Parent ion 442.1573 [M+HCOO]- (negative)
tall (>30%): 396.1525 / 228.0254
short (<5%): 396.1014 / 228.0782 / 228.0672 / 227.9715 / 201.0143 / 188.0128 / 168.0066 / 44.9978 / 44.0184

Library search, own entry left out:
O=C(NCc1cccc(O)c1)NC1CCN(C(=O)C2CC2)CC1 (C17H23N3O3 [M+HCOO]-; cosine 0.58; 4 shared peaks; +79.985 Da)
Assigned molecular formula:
C17H21F6N3O
Identify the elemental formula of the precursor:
C18H22F6N3O3-
Write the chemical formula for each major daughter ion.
396.1525 C17H20F6N3O-
What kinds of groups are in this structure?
tertiary amine; urea; benzene ring; trifluoromethyl
Structure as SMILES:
CN(C)C1CCCCC1NC(=O)Nc1cc(C(F)(F)F)cc(C(F)(F)F)c1
Instrument:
Orbitrap ID-X, MSn scans merged into one pseudo-MS2
Which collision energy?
stepped or merged NCE 15/20/40/60
